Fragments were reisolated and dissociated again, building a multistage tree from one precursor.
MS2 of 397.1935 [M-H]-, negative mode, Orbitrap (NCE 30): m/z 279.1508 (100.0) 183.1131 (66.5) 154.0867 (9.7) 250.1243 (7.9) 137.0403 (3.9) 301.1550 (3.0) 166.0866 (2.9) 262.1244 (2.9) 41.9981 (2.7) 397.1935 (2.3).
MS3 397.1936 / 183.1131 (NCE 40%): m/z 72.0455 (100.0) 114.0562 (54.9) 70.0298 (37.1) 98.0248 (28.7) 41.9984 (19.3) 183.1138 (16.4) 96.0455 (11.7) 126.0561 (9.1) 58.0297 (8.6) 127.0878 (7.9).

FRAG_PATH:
C23H26FN2O3-, minus C14H11FO gives C9H15N2O2-
1. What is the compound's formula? C23H27FN2O3
2. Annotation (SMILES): C(C)(O)(CNC(=O)C1CCCN(C(=O)Cc2ccccc2)C1)c1ccc(F)cc1
